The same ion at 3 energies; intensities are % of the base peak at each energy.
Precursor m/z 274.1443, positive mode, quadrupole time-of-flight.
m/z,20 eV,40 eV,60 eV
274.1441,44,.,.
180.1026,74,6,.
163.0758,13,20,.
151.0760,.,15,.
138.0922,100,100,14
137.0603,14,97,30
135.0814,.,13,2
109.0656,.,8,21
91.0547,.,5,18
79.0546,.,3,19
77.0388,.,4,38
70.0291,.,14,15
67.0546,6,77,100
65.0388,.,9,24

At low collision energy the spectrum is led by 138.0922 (C8H12NO+); at high energy, 67.0546 (C5H7+) takes over.
{"adduct": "[M+H]+", "fragments": "180.1026 C10H14NO2+, 163.0758 C10H11O2+, 151.0760 C9H11O2+, 138.0922 C8H12NO+, 137.0603 C8H9O2+, 135.0814 C9H11O+, 109.0656 C7H9O+, 91.0547 C7H7+", "formula": "C16H19NO3", "smiles": "COc1ccc2c(c1)OCCN(C(=O)C1CC=CC1)C2"}
